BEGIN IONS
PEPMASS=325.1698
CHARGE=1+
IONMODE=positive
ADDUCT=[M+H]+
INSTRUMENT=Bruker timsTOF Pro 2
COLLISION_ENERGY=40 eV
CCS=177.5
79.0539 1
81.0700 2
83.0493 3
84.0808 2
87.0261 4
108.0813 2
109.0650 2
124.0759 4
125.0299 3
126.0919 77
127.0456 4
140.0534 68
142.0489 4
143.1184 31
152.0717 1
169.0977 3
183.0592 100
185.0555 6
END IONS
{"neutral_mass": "324.1620", "precursor_ion": "C15H25N4O2S+", "fragments": "183.0592 C8H11N2OS+; 143.1184 C7H15N2O+; 140.0534 C7H10NS+; 127.0456 C6H9NS+; 126.0919 C7H12NO+; 124.0759 C7H10NO+", "formula": "C15H24N4O2S", "rdbe": "6", "groups": "amide; urea; piperidine; thiazole", "smiles": "N(CCc1ncc(CC)s1)C(=O)N1CCCC(CC(N)=O)C1"}
